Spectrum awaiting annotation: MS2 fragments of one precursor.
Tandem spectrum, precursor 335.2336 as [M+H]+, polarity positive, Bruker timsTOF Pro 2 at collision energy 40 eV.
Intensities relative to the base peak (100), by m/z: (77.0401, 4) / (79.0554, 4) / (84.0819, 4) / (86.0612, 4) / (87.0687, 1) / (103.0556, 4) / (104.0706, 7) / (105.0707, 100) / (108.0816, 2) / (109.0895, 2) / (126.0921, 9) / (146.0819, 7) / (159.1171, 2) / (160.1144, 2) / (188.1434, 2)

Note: [M+H]+ assumed; M = 335.2336 - 1.0073 = 334.2263 Da.
10 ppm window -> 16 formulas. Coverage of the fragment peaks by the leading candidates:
C19H30N2O3 +2.0 ppm, 100%
C17H27FN6 -5.4 ppm, 88%
C24H30O -10.0 ppm, 75%
No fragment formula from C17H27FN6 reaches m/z 104.0706, yet C19H30N2O3 explains it as C4H10NO2+.
Taking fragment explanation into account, C19H30N2O3 ranks highest (+2.0 ppm; RDBE 6).
Fragments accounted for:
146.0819 C6H12NO3+, loss of C13H19N
126.0921 C7H12NO+, loss of C12H19NO2
105.0707 C8H9+, loss of C11H22N2O3
104.0706 C4H10NO2+, loss of C15H21NO
77.0401 C6H5+, loss of C13H26N2O3; phenyl
Explained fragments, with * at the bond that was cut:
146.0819 *OC(*)COCC(=O)N(C)C
105.0707 *Cc1cccc(C)c1
104.0706 *OCC(=O)N(C)C
77.0401 *c1cccc(*)c1
Everything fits 2-({6,6-dimethyl-4-[(3-methylphenyl)methyl]morpholin-2-yl}methoxy)-N,N-dimethylacetamide, C19H30N2O3, SMILES Cc1cccc(CN2CC(COCC(=O)N(C)C)OC(C)(C)C2)c1.
